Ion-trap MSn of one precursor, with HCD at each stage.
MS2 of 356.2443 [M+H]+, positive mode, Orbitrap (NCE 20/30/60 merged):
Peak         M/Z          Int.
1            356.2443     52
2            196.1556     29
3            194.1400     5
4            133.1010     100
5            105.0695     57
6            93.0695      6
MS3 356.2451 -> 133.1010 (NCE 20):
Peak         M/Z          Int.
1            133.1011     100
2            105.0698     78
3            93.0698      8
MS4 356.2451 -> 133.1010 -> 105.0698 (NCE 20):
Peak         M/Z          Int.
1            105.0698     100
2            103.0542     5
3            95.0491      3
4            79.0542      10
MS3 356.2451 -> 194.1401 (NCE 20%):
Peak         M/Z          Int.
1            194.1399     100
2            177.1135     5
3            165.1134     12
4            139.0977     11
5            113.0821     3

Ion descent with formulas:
C20H30N5O+ -(C10H17N5O)-> C10H13+ -(C2H4)-> C8H9+
C20H30N5O+ -(C11H14O)-> C9H16N5+
1. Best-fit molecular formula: C20H29N5O
2. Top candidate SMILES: Cc1ccc(C(C)(C)C(=O)N2CCC(c3nc(N(C)C)n[nH]3)CC2)cc1
